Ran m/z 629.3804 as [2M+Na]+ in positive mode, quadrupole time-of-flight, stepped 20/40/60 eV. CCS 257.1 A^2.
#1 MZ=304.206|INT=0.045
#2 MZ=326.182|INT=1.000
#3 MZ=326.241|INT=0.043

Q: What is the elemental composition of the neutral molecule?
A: C17H25N3O2
Q: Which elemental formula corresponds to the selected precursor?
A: C34H50N6NaO4+
